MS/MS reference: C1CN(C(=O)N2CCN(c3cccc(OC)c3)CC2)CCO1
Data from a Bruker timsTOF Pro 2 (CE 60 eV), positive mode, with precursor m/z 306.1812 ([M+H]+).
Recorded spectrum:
[
70.0293	66
114.0555	39
134.0608	32
135.0684	27
148.0769	100
150.0923	19
162.0929	29
]
